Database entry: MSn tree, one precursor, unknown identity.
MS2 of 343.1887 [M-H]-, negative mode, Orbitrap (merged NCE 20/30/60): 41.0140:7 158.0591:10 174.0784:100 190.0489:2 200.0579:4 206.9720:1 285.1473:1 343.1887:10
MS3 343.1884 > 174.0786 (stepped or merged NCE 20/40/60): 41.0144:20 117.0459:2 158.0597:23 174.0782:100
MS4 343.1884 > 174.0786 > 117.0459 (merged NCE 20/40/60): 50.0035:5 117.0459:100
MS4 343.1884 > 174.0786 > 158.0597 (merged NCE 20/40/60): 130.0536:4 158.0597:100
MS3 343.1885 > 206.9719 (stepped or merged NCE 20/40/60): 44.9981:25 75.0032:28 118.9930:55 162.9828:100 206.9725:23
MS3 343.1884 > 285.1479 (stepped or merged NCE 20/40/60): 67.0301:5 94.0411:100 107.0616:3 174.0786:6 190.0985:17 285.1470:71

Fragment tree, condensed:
C17H23N6O2- -(C9H15NO2)-> C8H8N5- -(CH3N3)-> C7H5N2-
C17H23N6O2- -(C9H15NO2)-> C8H8N5- -(H2N)-> C8H6N4-
C17H23N6O2- -(C3H6O)-> C14H17N6O-
1. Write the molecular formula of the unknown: C17H24N6O2
2. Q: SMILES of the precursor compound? COCCC1(NC(=O)NCc2nc(-c3ccccn3)n[nH]2)CCCC1
